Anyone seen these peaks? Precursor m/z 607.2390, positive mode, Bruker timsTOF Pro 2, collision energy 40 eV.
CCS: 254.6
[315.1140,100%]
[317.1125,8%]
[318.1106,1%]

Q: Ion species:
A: [2M+Na]+
Q: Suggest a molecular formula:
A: C15H20N2O2S
